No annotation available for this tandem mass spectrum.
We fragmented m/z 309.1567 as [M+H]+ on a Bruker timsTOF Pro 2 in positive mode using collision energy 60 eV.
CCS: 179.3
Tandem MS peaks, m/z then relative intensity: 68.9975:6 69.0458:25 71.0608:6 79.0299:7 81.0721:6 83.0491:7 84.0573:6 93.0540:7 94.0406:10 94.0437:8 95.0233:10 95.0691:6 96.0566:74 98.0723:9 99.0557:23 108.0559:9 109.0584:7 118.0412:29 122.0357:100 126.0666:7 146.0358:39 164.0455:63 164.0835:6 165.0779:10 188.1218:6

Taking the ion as [M+H]+, the neutral mass is 309.1567 - 1.0073 = 308.1494 Da.
10 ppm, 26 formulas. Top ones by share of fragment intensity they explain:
C12H25N2O5P -2.2 ppm, 89%
C14H20N4O4 +3.1 ppm, 94%
C12H17FN8O -4.9 ppm, 92%
C13H23F2N2O2P +9.4 ppm, 94%
Candidate C14H20N4O4 preferred (+3.1 ppm, RDBE 7); candidates such as C13H23F2N2O2P achieve the same coverage only with more heteroatom kinds.
Fragment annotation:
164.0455 C7H6N3O2+, loss of C7H15NO2
146.0358 C7H4N3O+, loss of C7H17NO3
122.0357 C5H4N3O+, loss of C9H17NO3
118.0412 C6H4N3+, loss of C8H17NO4
96.0566 C4H6N3+, loss of C10H15NO4
The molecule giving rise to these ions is CNC(=O)Cn1cc(NC(=O)C(C(=O)O)C2CCCC2)cn1 (C14H20N4O4).
